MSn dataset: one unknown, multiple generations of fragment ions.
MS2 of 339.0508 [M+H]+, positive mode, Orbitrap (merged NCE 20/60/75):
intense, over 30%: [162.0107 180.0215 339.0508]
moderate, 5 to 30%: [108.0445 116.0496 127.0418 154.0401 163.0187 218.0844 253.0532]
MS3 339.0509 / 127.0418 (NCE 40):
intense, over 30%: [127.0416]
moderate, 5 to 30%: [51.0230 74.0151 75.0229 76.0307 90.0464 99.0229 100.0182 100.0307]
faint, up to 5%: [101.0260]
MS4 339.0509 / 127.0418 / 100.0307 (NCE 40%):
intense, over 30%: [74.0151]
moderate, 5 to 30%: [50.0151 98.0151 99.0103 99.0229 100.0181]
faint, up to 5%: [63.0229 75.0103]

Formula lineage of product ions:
C16H11ClF3N2O+, minus C7H6ClF3NO gives C9H5N+, minus CHN gives C8H4+
{"formula": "C16H10ClF3N2O", "smiles": "FC(F)(F)Oc1ccc(Nc2ccc3cccc(Cl)c3n2)cc1"}
